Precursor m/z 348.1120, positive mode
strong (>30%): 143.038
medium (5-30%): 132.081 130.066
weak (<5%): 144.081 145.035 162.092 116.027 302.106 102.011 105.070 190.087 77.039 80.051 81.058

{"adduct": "[M+H]+", "neutral_mass": "347.1037", "formula": "C17H18ClN3O3", "precursor_ion": "C17H19ClN3O3+", "fragments": "162.092 C10H12NO+, 144.081 C10H10N+, 143.038 C6H8ClN2+, 132.081 C9H10N+, 130.066 C9H8N+", "groups": "carboxylic acid; amide; benzene ring; pyrazole; aryl chloride", "smiles": "Cc1nn(CC(=O)N2Cc3ccccc3CC2C(=O)O)c(C)c1Cl", "instrument": "Bruker timsTOF Pro 2", "collision_energy": "40 eV", "ccs": "179.2"}
